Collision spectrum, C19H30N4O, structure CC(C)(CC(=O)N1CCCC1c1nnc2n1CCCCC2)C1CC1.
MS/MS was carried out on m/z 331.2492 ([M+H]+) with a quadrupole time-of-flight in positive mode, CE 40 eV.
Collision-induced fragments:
70.0662 7 [C4H8N+] / 96.0563 3 [C4H6N3+] / 138.1035 100 [C7H12N3+] / 180.1140 2 / 190.1348 5 [C11H16N3+] / 207.1614 5 [C11H19N4+] / 331.2498 29 [C19H31N4O+].
Collision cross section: 183.0
